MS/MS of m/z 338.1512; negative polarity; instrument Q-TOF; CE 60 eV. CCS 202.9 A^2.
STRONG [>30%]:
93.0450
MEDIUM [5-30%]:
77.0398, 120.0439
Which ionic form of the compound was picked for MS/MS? [M-H]-. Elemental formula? C19H21N3O3. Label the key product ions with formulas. 120.0439 C7H6NO-; 93.0450 C5H5N2-; 77.0398 C6H5-. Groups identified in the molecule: carboxylic acid, amide, benzene ring, pyridine, piperidine. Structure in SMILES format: O=C(O)c1ccc(C(=O)NCC2CCN(c3ccncc3)CC2)cc1.
